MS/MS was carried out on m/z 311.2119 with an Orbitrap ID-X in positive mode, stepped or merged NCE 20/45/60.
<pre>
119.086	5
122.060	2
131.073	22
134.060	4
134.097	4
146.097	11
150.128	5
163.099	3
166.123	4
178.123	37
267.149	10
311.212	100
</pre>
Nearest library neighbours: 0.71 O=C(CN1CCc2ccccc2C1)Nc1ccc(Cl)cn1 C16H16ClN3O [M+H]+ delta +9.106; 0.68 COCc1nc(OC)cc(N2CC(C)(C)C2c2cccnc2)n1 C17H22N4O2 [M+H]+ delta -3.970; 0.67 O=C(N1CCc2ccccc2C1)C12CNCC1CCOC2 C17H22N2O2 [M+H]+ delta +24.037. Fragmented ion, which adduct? [M+H]+. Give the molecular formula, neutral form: C20H26N2O. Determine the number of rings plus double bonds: 9. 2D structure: CCN(CC)c1ccc(C=Nc2c(C)cc(C)cc2C)c(O)c1.
